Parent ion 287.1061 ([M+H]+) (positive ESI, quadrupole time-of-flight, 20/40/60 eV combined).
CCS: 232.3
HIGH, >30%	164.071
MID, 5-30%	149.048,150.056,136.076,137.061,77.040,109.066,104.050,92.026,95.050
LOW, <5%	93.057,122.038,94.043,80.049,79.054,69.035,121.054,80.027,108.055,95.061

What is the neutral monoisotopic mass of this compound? 286.0987
Looking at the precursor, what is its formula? C12H19N2O4S+
What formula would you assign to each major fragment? 164.071 C9H10NO2+; 150.056 C8H8NO2+; 149.048 C8H7NO2+; 137.061 C8H9O2+; 136.076 C8H10NO+
Top-ranked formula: C12H18N2O4S
IHD? 5
Groups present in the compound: methoxy, aniline nitrogen, sulfonamide, benzene ring
Please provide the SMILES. CCN(C)S(=O)(=O)N1CCOc2ccc(OC)cc21
